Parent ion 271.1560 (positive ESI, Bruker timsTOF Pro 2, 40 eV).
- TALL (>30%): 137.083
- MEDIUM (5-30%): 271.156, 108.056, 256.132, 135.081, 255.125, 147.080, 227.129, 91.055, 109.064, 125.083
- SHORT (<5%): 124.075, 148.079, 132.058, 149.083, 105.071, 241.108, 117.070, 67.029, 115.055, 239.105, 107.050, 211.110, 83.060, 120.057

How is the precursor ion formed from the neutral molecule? [M+H]+
Detected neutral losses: CH3 (a methyl radical) to 256.132
Which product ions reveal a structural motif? 91.055 = benzyl/tropylium
Formula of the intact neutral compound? C15H18N4O
Degrees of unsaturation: 9
Which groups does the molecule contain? methoxy; aniline nitrogen; benzene ring; pyrimidine
Top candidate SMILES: COc1ccc2c(c1)CN(c1cc(C)nc(N)n1)CC2
